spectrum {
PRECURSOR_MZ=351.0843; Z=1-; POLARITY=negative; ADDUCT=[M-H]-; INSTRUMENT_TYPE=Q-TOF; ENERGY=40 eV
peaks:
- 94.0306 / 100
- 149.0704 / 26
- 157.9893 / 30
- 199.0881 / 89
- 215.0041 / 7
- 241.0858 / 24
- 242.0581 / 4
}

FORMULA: C16H20N2O3S2
GROUPS: amide, sulfonamide, benzene ring, pyrrolidine, thiophene
SMILES: CCNS(=O)(=O)C1CCN(C(=O)Cc2csc3ccccc23)C1
